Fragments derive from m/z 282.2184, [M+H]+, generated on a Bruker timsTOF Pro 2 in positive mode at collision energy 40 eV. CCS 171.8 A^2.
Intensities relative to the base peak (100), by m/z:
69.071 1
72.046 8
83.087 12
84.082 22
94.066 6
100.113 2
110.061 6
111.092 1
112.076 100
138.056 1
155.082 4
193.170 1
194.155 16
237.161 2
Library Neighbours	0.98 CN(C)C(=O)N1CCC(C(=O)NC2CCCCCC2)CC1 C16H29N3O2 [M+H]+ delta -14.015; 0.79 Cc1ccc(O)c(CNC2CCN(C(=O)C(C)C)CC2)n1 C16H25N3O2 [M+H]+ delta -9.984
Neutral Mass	281.2103
Candidate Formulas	C15H27N3O2 (+2.8 ppm), C10H28ClN7 (+5.9 ppm), C8H24FN9O (+8.3 ppm); 5 CHNOPSFCl formulas within 10 ppm
Formula	C15H27N3O2
Diagnostic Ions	84.082 = tetrahydropyridinium (piperidine type)
Smiles	CN(C)C(=O)N1CCC(C(=O)NC2CCCCC2)CC1
